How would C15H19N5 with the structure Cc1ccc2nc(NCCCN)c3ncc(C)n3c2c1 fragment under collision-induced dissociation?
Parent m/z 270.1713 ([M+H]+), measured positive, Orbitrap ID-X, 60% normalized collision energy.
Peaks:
- abundant, >30%: 198.1023 [C12H12N3+], 225.1134 [C13H13N4+]
- less abundant, 5-30%: 58.0649 [C3H8N+], 171.0915, 212.1057 [C12H12N4+], 213.1134 [C12H13N4+]
- low abundance, <5%: 145.0758, 169.0758, 183.0790 [C11H9N3+], 186.1024, 197.0817 [C11H9N4+], 211.0978 [C12H11N4+]
